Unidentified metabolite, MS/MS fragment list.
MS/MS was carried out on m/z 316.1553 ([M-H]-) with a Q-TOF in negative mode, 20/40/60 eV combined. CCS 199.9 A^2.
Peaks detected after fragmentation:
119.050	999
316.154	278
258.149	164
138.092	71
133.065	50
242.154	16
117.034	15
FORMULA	C18H23NO4
SMILES	CC(NC(=O)C1CCC=CCC1)c1ccc(OCC(=O)O)cc1
NAME	2-(4-{1-[(cyclohept-4-en-1-yl)formamido]ethyl}phenoxy)acetic acid
